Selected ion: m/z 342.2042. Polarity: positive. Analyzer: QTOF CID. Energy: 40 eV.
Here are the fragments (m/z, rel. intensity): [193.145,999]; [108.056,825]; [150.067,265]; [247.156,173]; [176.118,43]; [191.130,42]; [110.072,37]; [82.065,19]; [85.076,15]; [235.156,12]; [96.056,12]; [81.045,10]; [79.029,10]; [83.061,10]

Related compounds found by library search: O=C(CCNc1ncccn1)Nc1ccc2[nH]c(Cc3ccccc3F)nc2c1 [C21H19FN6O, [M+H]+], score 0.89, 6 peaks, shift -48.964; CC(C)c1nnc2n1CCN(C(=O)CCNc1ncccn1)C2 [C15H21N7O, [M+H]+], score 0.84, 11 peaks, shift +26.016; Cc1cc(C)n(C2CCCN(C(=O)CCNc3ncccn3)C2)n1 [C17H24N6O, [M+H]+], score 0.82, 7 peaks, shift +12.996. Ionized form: [M+H]+. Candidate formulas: C17H23N7O (+1.5 ppm), C13H31N3O5S (-4.5 ppm), C19H29F2NS (-5.7 ppm), C14H29F2N3O2S (+6.1 ppm), C21H27NO3 (-6.4 ppm); 32 CHNOPSFCl formulas within 10 ppm. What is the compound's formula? C17H23N7O. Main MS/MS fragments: 247.156 C13H19N4O+; 193.145 C10H17N4+; 176.118 C10H14N3+; 150.067 C7H8N3O+; 108.056 C5H6N3+. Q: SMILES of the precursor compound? O=C(CCNc1ncccn1)N1CCC(c2nnc3n2CCC3)CC1.
